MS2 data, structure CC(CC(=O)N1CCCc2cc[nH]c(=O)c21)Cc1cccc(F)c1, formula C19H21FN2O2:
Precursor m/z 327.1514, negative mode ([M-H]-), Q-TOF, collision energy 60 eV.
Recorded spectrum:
BEGIN PEAKS
119.026(18.0)
121.041(100.0)
145.041(2.4)
149.073(37.2)
END PEAKS
CCS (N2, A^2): 180.5
